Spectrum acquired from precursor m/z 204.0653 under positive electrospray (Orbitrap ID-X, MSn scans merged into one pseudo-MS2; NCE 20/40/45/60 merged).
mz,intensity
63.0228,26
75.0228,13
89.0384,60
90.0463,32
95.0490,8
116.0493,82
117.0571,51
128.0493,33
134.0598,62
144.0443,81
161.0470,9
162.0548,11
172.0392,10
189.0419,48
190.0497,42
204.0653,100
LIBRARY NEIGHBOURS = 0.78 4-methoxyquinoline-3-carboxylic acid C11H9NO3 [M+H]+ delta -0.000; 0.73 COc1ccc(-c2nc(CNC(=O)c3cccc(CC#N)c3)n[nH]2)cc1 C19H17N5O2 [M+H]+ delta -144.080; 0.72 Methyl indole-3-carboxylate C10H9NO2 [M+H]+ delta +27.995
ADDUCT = [M+H]+
FORMULA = C11H9NO3
PRECURSOR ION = C11H10NO3+
FRAGMENTS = 190.0497 C10H8NO3+, 189.0419 C10H7NO3+, 144.0443 C9H6NO+, 117.0571 C8H7N+, 116.0493 C8H6N+
CLASS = Quinolines and derivatives
GROUPS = carboxylic acid; methoxy; benzene ring; pyridine
SMILES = COc1cc(C(=O)O)c2ccccc2n1
NAME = 2-methoxyquinoline-4-carboxylic acid
